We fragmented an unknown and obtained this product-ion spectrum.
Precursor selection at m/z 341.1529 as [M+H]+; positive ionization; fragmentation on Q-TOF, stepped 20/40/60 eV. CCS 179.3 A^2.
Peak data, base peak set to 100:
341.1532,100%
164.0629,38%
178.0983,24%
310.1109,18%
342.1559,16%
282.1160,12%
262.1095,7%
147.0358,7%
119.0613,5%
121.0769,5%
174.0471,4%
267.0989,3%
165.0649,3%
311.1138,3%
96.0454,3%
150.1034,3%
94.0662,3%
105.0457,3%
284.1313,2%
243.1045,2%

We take [M+H]+, so the intact neutral weighs 341.1529 - 1.0073 = 340.1456 Da.
Candidate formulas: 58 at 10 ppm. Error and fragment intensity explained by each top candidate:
C14H18F2N6O2 -0.9 ppm, 85%
C15H22FN4O2P -2.4 ppm, 87%
C17H17FN6O +2.5 ppm, 88%
C16H22ClFN4O -2.9 ppm, 85%
C20H16N6 +5.8 ppm, 79%
C17H17FN6O was retained as the molecular formula: +2.5 ppm, RDBE 12, best fragment agreement.
Fragments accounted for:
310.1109 C16H13FN5O+, loss of methylamine (CH5N)
282.1160 C15H13FN5+, loss of C2H5NO
178.0983 C9H12N3O+, loss of C8H6FN3
174.0471 C9H5FN3+, loss of C8H13N3O
164.0629 C8H7FN3+, loss of C9H11N3O
147.0358 C8H4FN2+, loss of C9H14N4O
Substructures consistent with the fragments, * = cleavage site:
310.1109 *C(=O)CC(Nc1ncnc2cccc(F)c12)C(*)c1ccnn1C
282.1160 *CC(Nc1ncnc2cccc(F)c12)C(*)c1ccnn1C
178.0983 *C1CC(=O)N(C)C1c1ccnn1C
174.0471 *C(*)Nc1ncnc2cccc(F)c12
The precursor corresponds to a C17H17FN6O species with structure c1(F)cccc2ncnc(NC3CC(=O)N(C)C3c3ccnn3C)c12.
